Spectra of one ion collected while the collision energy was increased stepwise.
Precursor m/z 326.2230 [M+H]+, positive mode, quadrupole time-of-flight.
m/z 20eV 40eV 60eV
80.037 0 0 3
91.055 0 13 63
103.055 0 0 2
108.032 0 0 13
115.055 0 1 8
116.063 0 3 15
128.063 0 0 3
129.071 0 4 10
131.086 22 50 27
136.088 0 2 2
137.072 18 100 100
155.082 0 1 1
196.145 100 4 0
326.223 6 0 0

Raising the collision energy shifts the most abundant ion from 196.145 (C10H18N3O+) to 137.072 (C7H9N2O+).
Q: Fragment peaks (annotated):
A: 196.145 C10H18N3O+; 137.072 C7H9N2O+; 131.086 C10H11+; 116.063 C9H8+; 108.032 C5H4N2O+; 91.055 C7H7+
Q: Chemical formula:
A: C20H27N3O
Q: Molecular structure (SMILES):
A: CCCc1cc(C(=O)N(CCC)C2CCc3ccccc3C2)[nH]n1
